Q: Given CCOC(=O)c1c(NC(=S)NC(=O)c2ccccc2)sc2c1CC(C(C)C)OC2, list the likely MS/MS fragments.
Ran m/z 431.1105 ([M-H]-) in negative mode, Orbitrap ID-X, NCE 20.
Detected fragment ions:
120.0450;44 [C7H6NO-] 150.0014;25 [C7H4NOS-] 160.0380;4 192.0485;17 [C10H10NOS-] 201.0137;22 222.0589;20 [C11H12NO2S-] 268.1013;100 [C13H18NO3S-]
